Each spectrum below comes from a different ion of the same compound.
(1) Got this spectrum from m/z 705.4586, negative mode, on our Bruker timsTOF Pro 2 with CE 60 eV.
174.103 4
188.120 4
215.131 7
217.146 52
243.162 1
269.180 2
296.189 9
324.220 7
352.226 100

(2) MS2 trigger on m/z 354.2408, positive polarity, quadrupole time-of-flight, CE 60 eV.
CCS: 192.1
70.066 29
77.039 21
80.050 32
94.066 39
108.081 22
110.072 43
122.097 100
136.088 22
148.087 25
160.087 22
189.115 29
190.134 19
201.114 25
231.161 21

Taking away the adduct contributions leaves 353.2329 from 705.4586 as [2M-H]-; 353.2335 from 354.2408 as [M+H]+.
What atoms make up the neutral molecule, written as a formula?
C19H27N7
Major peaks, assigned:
from the [2M-H]- precursor, 352.226 C19H26N7-; 217.146 C12H17N4-; 215.131 C12H15N4-; 188.120 C11H14N3-; 174.103 C10H12N3-
Identify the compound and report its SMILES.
c1c(CN2CC(c3nc(C4CC4)n[nH]3)C(C3CC3)C2)nnn1C1CCC1
